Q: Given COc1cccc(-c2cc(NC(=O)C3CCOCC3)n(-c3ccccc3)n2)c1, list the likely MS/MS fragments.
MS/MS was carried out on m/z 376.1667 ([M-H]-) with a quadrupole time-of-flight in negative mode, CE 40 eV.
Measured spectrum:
141.045=2  233.071=5  248.082=2  249.092=13  264.115=15  276.079=100  333.149=4  361.144=54  376.168=63
CCS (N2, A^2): 201.8
